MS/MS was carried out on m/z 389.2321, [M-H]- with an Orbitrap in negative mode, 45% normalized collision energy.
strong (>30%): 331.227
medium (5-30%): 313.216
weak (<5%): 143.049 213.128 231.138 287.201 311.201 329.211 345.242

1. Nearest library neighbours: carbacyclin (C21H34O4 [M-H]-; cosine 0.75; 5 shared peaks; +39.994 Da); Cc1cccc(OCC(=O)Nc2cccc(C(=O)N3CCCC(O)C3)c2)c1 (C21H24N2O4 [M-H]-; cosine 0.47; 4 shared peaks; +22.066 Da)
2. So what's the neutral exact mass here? 390.2406
3. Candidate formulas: C14H33F3N6OS (+1.3 ppm), C23H34O5 (-3.2 ppm), C19H30F4N4 (-3.3 ppm), C10H32FN10O3P (+3.4 ppm), C19H38N2O2S2 (+4.9 ppm); 20 CHNOPSFCl formulas within 5 ppm
4. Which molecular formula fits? C23H34O5
5. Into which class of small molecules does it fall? Benzenoids > Benzene and substituted derivatives > Phenoxyacetic acid derivatives
6. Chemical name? Treprostinil
7. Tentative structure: CCCCCC(O)CCC1C(O)CC2Cc3c(cccc3OCC(=O)O)CC21
